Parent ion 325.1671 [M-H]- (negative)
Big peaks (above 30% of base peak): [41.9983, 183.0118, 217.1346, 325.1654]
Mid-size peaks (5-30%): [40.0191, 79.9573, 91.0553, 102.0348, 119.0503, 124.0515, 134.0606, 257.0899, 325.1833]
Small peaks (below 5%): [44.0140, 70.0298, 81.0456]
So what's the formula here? C18H22N4O2. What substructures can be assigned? amide; benzene ring; piperidine; pyrazole. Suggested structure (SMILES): c1(C)cc(C(=O)N2CCC(NC(=O)c3ccccc3C)CC2)n[nH]1. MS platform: Orbitrap ID-X, MSn scans merged into one pseudo-MS2. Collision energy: NCE 20/40/45/60 merged.
